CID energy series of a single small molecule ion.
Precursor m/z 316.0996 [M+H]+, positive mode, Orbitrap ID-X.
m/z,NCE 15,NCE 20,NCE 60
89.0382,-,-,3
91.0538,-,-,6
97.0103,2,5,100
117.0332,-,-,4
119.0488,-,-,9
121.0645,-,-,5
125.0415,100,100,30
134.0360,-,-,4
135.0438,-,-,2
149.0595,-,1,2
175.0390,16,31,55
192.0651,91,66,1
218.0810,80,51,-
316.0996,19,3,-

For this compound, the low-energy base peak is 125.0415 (C7H9S+) and the high-energy base peak is 97.0103 (C5H5S+).
Which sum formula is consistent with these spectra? C17H17NO3S. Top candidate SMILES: CC(Cc1cccs1)NC(=O)c1cc2cccc(OC)c2o1.
